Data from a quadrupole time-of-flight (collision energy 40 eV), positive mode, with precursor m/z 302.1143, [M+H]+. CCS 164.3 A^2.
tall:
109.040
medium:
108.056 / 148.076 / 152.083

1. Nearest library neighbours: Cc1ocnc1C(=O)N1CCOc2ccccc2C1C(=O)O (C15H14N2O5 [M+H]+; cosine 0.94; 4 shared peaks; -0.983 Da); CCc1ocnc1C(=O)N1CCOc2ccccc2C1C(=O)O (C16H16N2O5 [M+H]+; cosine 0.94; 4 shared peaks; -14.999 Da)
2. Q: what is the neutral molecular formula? C15H15N3O4
3. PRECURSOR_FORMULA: C15H16N3O4+
4. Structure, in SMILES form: O=C(O)C1c2ccccc2OCCN1C(=O)c1ccn(C)n1
